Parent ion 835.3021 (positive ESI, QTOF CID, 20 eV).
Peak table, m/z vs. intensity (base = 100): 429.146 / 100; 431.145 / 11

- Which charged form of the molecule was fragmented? [2M+Na]+
- State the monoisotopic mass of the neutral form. 406.1562
- So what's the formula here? C20H26N2O5S
